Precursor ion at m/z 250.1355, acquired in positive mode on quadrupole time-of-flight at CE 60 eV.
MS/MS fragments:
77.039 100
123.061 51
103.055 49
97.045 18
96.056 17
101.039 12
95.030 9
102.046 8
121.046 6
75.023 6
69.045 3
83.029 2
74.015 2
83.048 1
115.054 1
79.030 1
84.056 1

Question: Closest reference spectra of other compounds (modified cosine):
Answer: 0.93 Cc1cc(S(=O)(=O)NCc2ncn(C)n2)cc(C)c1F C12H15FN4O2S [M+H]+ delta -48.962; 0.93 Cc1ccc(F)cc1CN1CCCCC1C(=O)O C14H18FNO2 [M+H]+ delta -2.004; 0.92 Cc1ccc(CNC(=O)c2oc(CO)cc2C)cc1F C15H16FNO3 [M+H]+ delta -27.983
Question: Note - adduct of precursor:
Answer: [M+H]+
Question: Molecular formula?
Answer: C13H16FN3O
Question: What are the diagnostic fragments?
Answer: 77.039 = phenyl
Question: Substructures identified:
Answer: alcohol; benzene ring; pyrazole; aryl fluoride
Question: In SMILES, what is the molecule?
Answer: c1(NCc2c(C)cccc2F)ccn(CCO)n1
